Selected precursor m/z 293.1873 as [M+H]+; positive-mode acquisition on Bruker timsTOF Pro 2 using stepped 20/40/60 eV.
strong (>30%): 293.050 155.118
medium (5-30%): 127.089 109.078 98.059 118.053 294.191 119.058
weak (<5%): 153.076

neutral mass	292.1787
fragments	127.089 C6H11N2O+; 109.078 C6H9N2+
formula	C16H24N2O3
groups	amide; primary amine; benzene ring; pyrrolidine
smiles	CCOc1ccccc1OCCCC(=O)N1CCC(N)C1
